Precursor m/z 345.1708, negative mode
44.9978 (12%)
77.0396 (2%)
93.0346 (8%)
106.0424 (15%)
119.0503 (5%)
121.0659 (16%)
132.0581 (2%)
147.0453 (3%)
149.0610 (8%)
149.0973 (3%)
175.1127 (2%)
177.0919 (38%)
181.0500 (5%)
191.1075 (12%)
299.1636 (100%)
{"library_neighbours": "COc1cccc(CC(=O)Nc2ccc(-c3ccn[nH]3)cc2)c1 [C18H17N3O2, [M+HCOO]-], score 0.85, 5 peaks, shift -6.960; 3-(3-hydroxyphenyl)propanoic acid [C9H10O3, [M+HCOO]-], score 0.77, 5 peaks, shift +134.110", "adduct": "[M+HCOO]-", "formula": "C19H24O3", "precursor_ion": "C20H25O5-", "smiles": "Oc1ccc(CCCCC(O)CCc2ccc(O)cc2)cc1", "name": "(+)-Centrolobol", "reported_from": "Parthenocissus tricuspidata, Acer maximowiczianum, Centrolobium tomentosum and others", "instrument": "Orbitrap ID-X, MSn scans merged into one pseudo-MS2", "collision_energy": "NCE 15/20/40/60 merged"}
